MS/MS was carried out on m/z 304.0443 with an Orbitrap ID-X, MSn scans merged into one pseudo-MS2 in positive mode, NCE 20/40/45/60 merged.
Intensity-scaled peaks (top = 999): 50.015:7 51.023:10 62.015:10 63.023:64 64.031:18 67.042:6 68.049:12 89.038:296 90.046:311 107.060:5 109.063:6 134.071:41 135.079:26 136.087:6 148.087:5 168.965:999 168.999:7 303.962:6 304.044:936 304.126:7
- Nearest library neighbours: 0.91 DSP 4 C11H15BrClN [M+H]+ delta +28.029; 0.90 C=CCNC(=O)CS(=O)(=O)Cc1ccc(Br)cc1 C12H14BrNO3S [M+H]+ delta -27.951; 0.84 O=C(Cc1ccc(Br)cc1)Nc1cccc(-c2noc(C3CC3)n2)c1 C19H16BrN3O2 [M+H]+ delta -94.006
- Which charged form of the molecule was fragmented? [M+H]+
- Which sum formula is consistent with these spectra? C14H14BrN3
- Which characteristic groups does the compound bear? benzene ring; pyrimidine; aryl bromide
- Structure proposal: Brc1cccc(CNc2ccnc(C3CC3)n2)c1
